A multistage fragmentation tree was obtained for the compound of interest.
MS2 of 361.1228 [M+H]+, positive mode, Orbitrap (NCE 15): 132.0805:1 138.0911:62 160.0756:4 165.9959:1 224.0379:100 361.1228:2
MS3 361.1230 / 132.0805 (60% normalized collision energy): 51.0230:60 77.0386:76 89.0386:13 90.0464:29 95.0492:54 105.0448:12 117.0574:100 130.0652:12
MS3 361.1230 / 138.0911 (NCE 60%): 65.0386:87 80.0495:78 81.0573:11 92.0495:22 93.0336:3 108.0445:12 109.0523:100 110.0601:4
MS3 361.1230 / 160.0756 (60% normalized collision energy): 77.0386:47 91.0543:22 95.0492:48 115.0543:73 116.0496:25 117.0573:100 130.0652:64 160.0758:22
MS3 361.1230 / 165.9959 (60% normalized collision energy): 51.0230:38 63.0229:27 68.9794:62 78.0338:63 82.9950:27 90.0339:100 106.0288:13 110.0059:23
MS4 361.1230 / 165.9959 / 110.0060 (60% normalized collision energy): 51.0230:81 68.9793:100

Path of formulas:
C18H21N2O4S+, minus C10H9NO3S gives C8H12NO+
C18H21N2O4S+, minus C11H17NO2 gives C7H4NO2S+, minus C2O2 gives C5H4NS+
{"formula": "C18H20N2O4S", "smiles": "CCOc1ccccc1NC(=O)c1ccccc1NS(=O)(=O)C1CC1"}
